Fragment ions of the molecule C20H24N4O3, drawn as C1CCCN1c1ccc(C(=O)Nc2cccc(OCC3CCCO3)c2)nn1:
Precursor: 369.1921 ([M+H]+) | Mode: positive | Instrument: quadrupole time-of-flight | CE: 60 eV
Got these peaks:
Big peaks [30-100%]:
120.082 148.078
Mid-size peaks [5-30%]:
77.040 78.036 81.046 91.055 92.050 94.066 104.050 131.062 176.083
Collision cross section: 204.7
